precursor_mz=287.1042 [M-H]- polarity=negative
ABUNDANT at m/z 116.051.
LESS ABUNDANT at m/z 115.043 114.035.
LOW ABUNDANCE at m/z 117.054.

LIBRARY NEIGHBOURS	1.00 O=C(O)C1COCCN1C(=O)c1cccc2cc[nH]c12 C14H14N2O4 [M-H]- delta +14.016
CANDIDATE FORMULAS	C7H18ClFN6O3 (+0.6 ppm), C15H16N2O4 (+1.6 ppm), C14H21ClO4 (-4.7 ppm); 38 CHNOPSFCl formulas within 10 ppm
FORMULA	C15H16N2O4
PRECURSOR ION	C15H15N2O4-
FRAGMENTS	116.051 C8H6N-, 115.043 C8H5N-, 114.035 C8H4N-
SMILES	O=C(O)CC1CN(C(=O)c2cccc3cc[nH]c23)CCO1
INSTRUMENT	Bruker timsTOF Pro 2
COLLISION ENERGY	60 eV
CCS	162.9
